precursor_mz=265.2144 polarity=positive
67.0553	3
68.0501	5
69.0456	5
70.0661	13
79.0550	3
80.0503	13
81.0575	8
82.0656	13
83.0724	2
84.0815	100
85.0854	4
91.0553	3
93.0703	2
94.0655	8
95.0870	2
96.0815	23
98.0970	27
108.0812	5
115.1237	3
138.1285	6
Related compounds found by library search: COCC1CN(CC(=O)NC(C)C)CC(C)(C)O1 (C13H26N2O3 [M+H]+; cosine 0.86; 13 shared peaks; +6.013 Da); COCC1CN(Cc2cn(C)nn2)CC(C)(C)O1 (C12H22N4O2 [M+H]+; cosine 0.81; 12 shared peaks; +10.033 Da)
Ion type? [M+H]+
Anyone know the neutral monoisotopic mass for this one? 264.2062
What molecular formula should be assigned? C13H24N6
Annotate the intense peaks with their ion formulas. 98.0970 C6H12N+; 96.0815 C6H10N+; 84.0815 C5H10N+; 80.0503 C5H6N+; 70.0661 C4H8N+
What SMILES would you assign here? CN(CC1CC1)CC1CCN(Cc2nnn(C)n2)C1
Which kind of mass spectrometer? Bruker timsTOF Pro 2
CE: 60 eV
CCS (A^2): 159.8
